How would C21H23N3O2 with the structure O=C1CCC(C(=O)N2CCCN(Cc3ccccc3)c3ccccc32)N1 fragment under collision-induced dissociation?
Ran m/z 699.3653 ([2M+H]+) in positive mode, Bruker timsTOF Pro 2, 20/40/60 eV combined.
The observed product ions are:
x = np.array([91.0546, 148.0999, 149.1076, 174.0916, 211.1233, 239.1545, 350.1866])
RelativeIntensity = np.array([33, 3, 4, 28, 2, 38, 100])
assignment = ["C7H7+", "C9H12N2+", "C9H13N2+", "C11H12NO+", "C14H15N2+", "C16H19N2+", "C21H24N3O2+"]
